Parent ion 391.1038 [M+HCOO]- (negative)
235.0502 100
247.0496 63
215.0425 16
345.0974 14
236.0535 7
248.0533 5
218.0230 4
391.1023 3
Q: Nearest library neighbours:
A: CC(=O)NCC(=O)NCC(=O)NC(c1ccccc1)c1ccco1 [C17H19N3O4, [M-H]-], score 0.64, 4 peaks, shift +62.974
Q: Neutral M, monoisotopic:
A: 346.1053
Q: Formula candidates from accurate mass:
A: C14H14F4N4O2 (+0.9 ppm), C12H19N4O6P (+4.0 ppm), C12H20ClN6O2P (-5.2 ppm); 91 CHNOPSFCl formulas within 10 ppm
Q: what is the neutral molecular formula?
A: C14H14F4N4O2
Q: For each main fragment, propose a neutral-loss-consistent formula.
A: 345.0974 C14H13F4N4O2-, 247.0496 C10H7F4N2O-, 235.0502 C9H7F4N2O-, 218.0230 C9H4F4NO-
Q: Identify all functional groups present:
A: urea, benzene ring, trifluoromethyl, aryl fluoride
Q: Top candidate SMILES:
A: c1(CCNC(=O)NCc2ccc(F)cc2C(F)(F)F)nc(C)no1
Q: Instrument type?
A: Bruker timsTOF Pro 2
Q: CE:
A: 20 eV
Q: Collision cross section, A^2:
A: 197.8
